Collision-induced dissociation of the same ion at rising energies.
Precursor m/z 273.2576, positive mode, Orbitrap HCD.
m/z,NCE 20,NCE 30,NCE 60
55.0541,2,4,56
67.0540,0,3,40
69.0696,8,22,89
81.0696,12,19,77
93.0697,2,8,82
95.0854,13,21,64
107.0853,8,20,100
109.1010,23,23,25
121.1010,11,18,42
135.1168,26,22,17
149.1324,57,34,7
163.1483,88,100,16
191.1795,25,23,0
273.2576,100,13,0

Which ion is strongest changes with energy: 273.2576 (C20H33+) at the low end, 107.0853 (C8H11+) at the high end.
1. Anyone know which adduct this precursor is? [M+H-2H2O]+
2. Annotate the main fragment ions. 191.1795 C14H23+, 163.1483 C12H19+, 149.1324 C11H17+, 135.1168 C10H15+, 121.1010 C9H13+, 109.1010 C8H13+, 107.0853 C8H11+, 95.0854 C7H11+
3. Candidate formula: C20H36O2
4. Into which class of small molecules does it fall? Prenol lipids / Diterpenoids
5. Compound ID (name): Sclareol
6. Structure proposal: C1CC(C)(O)C(CCC(C)(O)C=C)C2(C)CCCC(C)(C)C12
